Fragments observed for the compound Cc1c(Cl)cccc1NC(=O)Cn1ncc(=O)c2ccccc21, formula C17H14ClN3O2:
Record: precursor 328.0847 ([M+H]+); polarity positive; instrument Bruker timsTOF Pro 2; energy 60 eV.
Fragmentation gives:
High, over 30%: 147.0563; 92.0505 [C6H6N+]; 119.0731 [C8H9N+]; 118.0649 [C8H8N+]
Mid, 5 to 30%: 91.0547 [C7H7+]; 154.0422 [C8H9ClN+]; 77.0392 [C6H5+]; 104.0507 [C7H6N+]
Ion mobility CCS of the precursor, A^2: 176.9
